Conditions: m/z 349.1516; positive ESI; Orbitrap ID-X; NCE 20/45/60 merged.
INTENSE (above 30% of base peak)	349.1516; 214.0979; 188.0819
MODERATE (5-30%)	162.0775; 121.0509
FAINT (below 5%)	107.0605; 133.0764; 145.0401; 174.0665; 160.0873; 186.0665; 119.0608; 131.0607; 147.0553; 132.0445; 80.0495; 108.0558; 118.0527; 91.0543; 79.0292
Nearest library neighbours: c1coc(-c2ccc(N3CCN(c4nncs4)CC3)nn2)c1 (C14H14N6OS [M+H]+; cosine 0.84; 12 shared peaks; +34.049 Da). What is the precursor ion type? [M+H]+. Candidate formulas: C17H16N8O (-1.1 ppm), C13H27ClF2N2O2S (-1.9 ppm), C16H20N4O5 (+2.7 ppm), C14H28ClF2O3P (+3.0 ppm); 30 CHNOPSFCl formulas within 5 ppm. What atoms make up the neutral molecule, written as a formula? C17H16N8O. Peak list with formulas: 214.0979 C12H12N3O+, 188.0819 C10H10N3O+, 162.0775 C7H8N5+, 133.0764 C8H9N2+, 121.0509 C5H5N4+. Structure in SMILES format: c1coc(-c2ccc(N3CCN(c4ccc5nncn5n4)CC3)nn2)c1.
